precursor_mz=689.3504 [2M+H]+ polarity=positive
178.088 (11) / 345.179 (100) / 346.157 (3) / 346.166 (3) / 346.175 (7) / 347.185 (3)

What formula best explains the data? C17H23F3N2O2. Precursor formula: C34H47F6N4O4+. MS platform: Bruker timsTOF Pro 2. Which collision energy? 20 eV. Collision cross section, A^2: 243.9.
